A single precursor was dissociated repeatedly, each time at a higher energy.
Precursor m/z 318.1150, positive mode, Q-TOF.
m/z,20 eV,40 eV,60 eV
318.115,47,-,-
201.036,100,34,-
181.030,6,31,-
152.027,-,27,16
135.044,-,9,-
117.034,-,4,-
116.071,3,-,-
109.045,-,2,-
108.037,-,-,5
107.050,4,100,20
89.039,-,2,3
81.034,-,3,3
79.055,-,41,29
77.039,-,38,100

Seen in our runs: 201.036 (C9H7F2O3+) tops the low-energy scan, 77.039 (C6H5+) tops the high-energy scan.
1. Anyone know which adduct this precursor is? [M+H]+
2. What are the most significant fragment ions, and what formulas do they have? 201.036 C9H7F2O3+; 181.030 C9H6FO3+; 152.027 C8H5FO2+; 107.050 C7H7O+; 79.055 C6H7+; 77.039 C6H5+
3. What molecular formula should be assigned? C14H17F2NO5
4. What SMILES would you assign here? CN(Cc1ccc(CO)c2c1OC(F)(F)O2)C1COCC1O
